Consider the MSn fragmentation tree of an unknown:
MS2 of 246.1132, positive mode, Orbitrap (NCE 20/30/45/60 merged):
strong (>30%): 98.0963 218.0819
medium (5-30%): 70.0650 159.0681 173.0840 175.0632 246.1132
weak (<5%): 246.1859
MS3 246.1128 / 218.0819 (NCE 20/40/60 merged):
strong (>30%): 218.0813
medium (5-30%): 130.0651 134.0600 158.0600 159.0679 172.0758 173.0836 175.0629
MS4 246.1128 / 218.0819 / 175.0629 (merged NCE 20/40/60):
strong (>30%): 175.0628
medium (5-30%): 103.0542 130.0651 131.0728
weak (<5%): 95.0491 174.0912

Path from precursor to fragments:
C14H16NO3+, minus C2H4 gives C12H12NO3+, minus C2H3O gives C10H9NO2+
adduct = [M]+
formula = C14H16NO3+
smiles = CCOC(=O)C[n+]1cccc2cc(OC)ccc21
